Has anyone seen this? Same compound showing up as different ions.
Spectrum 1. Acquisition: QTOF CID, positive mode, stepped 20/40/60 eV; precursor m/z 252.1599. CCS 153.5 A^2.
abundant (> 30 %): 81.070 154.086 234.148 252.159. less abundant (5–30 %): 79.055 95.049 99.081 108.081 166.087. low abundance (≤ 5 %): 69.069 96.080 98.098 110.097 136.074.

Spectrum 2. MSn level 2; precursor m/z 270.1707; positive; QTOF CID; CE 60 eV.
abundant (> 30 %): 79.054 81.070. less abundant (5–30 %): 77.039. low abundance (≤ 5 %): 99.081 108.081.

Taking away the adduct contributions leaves 269.1632 from 252.1599 as [M+H-H2O]+; 269.1634 from 270.1707 as [M+H]+.
Formula	C14H23NO4
Fragments	from the [M+H-H2O]+ precursor, 234.148 C14H20NO2+, 154.086 C8H12NO2+, 108.081 C7H10N+, 99.081 C6H11O+, 81.070 C6H9+
Smiles	CC1(CNC(=O)C2CCCC(C(=O)O)C2)CCCO1
